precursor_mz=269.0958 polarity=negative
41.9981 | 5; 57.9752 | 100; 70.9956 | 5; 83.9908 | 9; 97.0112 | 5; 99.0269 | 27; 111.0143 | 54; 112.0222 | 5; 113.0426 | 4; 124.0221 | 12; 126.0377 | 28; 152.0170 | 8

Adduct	[M-H]-
Formula	C12H18N2O3S
Precursor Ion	C12H17N2O3S-
Diagnostic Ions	41.9981 = cyanate
Smiles	CCCN(CC(=O)O)C(=O)c1ncsc1C(C)C
Instrument	Orbitrap ID-X
Collision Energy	NCE 60
